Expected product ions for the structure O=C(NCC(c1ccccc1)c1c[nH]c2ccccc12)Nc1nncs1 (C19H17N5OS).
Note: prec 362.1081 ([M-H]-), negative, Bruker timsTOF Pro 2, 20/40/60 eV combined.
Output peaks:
> 30 %: m/z 205.090 / 235.124
5–30 %: m/z 99.998 / 261.103 / 362.108
≤ 5 %: m/z 143.002 / 303.125
